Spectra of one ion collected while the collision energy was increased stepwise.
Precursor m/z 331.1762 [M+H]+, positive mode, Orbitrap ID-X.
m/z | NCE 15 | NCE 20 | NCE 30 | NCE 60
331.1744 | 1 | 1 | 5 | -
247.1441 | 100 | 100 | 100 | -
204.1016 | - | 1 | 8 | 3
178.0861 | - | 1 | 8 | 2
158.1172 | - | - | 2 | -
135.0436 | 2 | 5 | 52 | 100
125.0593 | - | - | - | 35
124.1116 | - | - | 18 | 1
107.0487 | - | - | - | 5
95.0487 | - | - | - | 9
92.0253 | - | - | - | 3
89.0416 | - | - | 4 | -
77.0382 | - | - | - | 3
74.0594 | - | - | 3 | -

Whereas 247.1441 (C14H19N2O2+) is the most intense fragment under gentle conditions, 135.0436 (C8H7O2+) prevails under harsh ones.
FRAGMENTS: 247.1441 C14H19N2O2+, 135.0436 C8H7O2+
FORMULA: C17H22N4O3
SMILES: COc1cccc(C(=O)N2CCN(C(C)c3nc(C)no3)CC2)c1
